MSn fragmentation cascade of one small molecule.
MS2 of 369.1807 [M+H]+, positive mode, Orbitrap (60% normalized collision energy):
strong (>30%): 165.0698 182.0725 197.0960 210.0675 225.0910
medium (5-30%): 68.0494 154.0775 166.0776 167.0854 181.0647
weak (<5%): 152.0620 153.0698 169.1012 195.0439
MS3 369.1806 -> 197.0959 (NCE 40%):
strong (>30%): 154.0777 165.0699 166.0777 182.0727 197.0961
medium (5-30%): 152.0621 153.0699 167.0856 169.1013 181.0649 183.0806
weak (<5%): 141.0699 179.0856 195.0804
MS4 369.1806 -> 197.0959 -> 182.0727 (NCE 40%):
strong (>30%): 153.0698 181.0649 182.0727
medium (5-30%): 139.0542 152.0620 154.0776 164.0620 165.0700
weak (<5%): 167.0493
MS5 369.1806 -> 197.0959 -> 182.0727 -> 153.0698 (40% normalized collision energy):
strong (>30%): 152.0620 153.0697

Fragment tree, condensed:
C21H25N2O4+ -(C7H12N2O3)-> C14H13O+ -(CH3)-> C13H10O+ -(CHO)-> C12H9+
1. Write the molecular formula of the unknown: C21H24N2O4
2. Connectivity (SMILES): COc1ccc(-c2ccccc2C)c(C(=O)N2CC(O)C(CC(N)=O)C2)c1
3. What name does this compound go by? rac-2-[(3R,4S)-4-hydroxy-1-{4-methoxy-2'-methyl-[1,1'-biphenyl]-2-carbonyl}pyrrolidin-3-yl]acetamide
